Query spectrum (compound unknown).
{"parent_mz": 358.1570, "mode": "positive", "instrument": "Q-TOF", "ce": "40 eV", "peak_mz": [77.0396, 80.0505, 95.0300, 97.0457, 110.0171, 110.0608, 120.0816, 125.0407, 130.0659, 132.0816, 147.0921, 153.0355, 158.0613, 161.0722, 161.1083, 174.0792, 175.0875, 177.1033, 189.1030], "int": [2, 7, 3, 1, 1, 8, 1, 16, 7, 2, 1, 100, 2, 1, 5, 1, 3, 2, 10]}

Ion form [M+H]+; neutral M computed as 358.1570 - 1.0073 = 357.1497.
Of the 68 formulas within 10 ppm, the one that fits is C19H20FN3O3 (+2.4 ppm, RDBE 11).
Consistent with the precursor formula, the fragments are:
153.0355 C8H6FO2+, loss of C11H15N3O
125.0407 C7H6FO+, loss of C12H15N3O2
The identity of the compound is COc1cc(C(=O)NCC2CC(=O)N(C)C2c2ccncc2)ccc1F, formula C19H20FN3O3.
